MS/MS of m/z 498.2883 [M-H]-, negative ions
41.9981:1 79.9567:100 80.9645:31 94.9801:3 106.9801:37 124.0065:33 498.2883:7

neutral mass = 499.2968
formula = C26H45NO6S
fragments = 124.0065 C2H6NO3S-; 106.9801 C2H3O3S-; 80.9645 HO3S-; 79.9567 O3S-
diagnostic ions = 124.0065 = taurine; 79.9567 = SO3 radical anion
class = Bile acids, alcohols and derivatives
np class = Terpenoids; Steroids
smiles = CC(CCC(=O)NCCS(=O)(=O)O)C1CCC2C3C(O)CC4CC(O)CCC4(C)C3CCC12C
main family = Hominidae
instrument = Orbitrap ID-X
collision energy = NCE 75%
